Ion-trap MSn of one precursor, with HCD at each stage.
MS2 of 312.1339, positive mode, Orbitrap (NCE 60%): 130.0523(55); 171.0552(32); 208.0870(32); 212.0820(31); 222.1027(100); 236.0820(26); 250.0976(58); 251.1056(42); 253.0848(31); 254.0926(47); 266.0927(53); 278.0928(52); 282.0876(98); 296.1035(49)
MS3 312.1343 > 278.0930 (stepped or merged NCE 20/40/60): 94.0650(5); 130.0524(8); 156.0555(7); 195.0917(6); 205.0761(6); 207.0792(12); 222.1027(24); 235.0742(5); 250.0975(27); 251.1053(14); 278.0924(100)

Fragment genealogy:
C17H18N3O3+ -(CH6O)-> C16H12N3O2+
- Precursor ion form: [M+H]+
- Candidate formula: C17H17N3O3
- Compound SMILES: COc1cc(Nc2ncnc3ccccc23)cc(OC)c1OC
